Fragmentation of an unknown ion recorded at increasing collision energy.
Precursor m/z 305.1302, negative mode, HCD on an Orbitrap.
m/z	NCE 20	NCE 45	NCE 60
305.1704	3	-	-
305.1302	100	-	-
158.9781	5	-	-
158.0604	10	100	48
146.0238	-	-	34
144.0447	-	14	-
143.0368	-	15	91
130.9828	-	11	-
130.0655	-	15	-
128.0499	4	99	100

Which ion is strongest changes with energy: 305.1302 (C19H17N2O2-) at the low end, 128.0499 (C9H6N-) at the high end.
1. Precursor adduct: [M-H]-
2. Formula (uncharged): C19H18N2O2
3. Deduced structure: CCc1ccccc1NC(=O)c1ccnc2ccc(OC)cc12
